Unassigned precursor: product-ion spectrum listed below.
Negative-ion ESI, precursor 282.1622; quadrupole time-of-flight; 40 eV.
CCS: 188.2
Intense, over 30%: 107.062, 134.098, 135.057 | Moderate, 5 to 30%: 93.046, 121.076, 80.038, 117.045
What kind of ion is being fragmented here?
[M-H]-
Predicted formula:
C17H21N3O
Connectivity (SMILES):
CCc1cc(NC(=O)C2CCc3cncn3C2)ccc1C
